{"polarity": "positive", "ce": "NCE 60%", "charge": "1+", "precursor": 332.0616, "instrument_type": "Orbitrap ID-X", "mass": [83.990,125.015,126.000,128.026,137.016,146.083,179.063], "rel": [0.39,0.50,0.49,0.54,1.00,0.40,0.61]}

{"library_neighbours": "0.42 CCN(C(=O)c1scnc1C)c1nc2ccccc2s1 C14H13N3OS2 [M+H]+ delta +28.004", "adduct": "[M+H]+", "candidate_formulas": "C16H14ClN3OS (-0.9 ppm), C9H14FNO11 (-2.3 ppm), C11H17ClF2NO4P (-2.6 ppm); 40 CHNOPSFCl formulas within 5 ppm", "formula": "C16H14ClN3OS", "diagnostic_ions": "125.015 = chlorobenzyl", "smiles": "N#Cc1c(NC(=O)Nc2cccc(Cl)c2)sc2c1CCCC2"}
